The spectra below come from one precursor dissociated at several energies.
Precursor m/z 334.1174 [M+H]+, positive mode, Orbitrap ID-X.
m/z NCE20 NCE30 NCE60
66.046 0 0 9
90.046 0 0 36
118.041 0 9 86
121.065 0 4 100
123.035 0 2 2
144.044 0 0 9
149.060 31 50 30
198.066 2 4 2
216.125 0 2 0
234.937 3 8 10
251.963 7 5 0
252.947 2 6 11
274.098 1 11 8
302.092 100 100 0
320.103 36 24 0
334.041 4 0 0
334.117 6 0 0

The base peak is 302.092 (C18H12N3O2+) when the collision energy is low and 121.065 (C8H9O+) when it is high.
Formula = C19H15N3O3
Smiles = COC(=O)c1ccc(Cn2c(-c3nnco3)cc3ccccc32)cc1
